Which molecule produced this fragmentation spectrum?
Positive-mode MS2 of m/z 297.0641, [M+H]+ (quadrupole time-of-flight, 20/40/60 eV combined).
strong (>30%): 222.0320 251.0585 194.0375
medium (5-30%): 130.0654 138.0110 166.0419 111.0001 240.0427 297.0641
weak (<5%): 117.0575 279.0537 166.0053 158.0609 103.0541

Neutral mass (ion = [M+H]+): 297.0641 - 1.0073 = 296.0568 Da.
Exam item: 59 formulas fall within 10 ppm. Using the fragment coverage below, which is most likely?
C6H12F4N4O3S +0.7 ppm, 78%
C13H13ClN2O4 +1.5 ppm, 99%
C12H13N2O5P +2.1 ppm, 80%
C10H15F2N2O2PS +2.8 ppm, 84%
The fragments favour C13H13ClN2O4 (+1.5 ppm; RDBE 8).
So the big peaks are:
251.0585 C12H12ClN2O2+, loss of formic acid (or H2O + CO) (CH2O2)
222.0320 C11H9ClNO2+, loss of glycine (C2H5NO2)
194.0375 C10H9ClNO+, loss of C3H5NO3
138.0110 C7H5ClN+, loss of C6H9NO4
130.0654 C9H8N+, loss of C4H6ClNO4
Annotated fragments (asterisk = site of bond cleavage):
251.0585 *CNC(=O)C1CCN(c2cccc(Cl)c2)C1=O
222.0320 *C(=O)C1CCN(c2cccc(Cl)c2)C1=O
194.0375 *C1CCN(c2cccc(Cl)c2)C1=O
138.0110 *CN(*)c1cccc(Cl)c1
So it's O=C(O)CNC(=O)C1CCN(c2cccc(Cl)c2)C1=O, which fits C13H13ClN2O4.
Without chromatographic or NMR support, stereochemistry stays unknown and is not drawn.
